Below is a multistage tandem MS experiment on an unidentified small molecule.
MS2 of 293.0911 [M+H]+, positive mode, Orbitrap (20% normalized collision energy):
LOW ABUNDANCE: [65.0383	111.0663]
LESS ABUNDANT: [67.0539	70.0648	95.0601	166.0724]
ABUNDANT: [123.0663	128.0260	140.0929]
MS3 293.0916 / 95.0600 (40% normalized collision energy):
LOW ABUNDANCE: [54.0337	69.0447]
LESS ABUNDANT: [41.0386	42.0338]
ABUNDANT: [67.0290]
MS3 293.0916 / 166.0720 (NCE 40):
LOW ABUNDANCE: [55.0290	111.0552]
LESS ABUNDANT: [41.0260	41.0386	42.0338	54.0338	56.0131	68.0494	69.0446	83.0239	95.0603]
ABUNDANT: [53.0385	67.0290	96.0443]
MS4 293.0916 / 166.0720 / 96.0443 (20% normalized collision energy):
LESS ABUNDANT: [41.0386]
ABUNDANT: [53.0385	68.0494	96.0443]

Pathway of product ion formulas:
C12H14ClN6O+, minus C7H7ClN4O gives C5H7N2+
C12H14ClN6O+, minus C6H6ClN gives C6H8N5O+, minus CH2N4 gives C5H6NO+
Formula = C12H13ClN6O
Smiles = O=C(Nc1cccc(Cl)c1)NC1(c2nn[nH]n2)CCC1
